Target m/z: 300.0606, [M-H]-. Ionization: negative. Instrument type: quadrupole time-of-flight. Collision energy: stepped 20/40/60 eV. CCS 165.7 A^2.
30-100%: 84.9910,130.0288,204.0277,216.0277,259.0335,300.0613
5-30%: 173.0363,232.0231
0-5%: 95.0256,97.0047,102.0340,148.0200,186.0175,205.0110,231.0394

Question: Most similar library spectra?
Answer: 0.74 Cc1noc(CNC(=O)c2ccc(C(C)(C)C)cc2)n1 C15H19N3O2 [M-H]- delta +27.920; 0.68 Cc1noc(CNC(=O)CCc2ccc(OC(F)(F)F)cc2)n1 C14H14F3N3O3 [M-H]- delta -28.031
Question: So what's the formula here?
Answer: C12H10F3N3O3
Question: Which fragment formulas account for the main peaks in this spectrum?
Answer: 216.0277 C9H5F3NO2-; 204.0277 C8H5F3NO2-; 130.0288 C8H4NO-; 102.0340 C7H4N-; 95.0256 C4H3N2O-; 84.9910 CF3O-
Question: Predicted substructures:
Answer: amide; benzene ring; trifluoromethyl
Question: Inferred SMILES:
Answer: Cc1noc(CNC(=O)c2cccc(OC(F)(F)F)c2)n1
